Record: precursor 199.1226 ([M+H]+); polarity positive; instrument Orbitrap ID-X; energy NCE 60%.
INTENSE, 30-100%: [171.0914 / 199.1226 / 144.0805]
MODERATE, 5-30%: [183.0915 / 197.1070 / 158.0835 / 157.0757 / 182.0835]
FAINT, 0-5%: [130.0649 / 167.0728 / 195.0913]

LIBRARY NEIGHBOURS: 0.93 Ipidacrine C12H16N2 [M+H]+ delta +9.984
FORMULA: C13H14N2
GROUPS: benzene ring, pyridine
SMILES: Nc1c2c(nc3ccccc13)CCCC2
NAME: Tacrine
